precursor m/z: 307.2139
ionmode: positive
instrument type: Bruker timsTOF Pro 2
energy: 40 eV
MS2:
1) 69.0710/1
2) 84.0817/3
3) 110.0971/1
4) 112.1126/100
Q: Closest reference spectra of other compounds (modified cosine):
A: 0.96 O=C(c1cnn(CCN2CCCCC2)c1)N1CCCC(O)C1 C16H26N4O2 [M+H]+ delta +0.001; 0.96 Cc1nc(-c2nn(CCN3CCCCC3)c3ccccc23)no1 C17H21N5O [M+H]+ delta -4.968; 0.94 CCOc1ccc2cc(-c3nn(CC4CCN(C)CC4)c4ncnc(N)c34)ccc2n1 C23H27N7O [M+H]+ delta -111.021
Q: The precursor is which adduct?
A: [M+H]+
Q: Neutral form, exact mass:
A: 306.2056
Q: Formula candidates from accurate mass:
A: C16H26N4O2 (+3.4 ppm), C15H30O6 (+7.8 ppm), C11H24F2N8 (-8.4 ppm), C21H26N2 (-9.7 ppm); 12 CHNOPSFCl formulas within 10 ppm
Q: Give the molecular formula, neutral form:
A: C16H26N4O2
Q: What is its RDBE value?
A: 6
Q: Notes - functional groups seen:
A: amide; alcohol; tertiary amine; piperidine; pyrazole
Q: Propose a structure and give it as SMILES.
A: O=C(NC1CCC(O)C1)c1cnn(CCN2CCCCC2)c1
Q: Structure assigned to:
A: N-[(1S,3R)-3-hydroxycyclopentyl]-1-[2-(piperidin-1-yl)ethyl]-1H-pyrazole-4-carboxamide
